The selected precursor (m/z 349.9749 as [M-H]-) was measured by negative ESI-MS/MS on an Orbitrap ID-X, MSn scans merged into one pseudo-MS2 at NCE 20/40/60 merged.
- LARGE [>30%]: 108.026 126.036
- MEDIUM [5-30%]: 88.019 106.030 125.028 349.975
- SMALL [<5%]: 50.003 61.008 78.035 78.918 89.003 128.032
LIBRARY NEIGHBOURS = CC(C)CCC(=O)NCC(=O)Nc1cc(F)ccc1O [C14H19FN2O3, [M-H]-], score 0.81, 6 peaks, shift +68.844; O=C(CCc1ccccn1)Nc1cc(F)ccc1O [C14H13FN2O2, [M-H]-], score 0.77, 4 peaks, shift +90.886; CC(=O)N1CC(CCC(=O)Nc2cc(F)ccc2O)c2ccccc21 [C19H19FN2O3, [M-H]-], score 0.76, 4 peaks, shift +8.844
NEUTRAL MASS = 350.9819
FORMULA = C14H8BrF2N3O
RDBE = 11
SMILES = Fc1c(N)ccc(F)c1C(=O)c1c[nH]c2ncc(Br)cc12
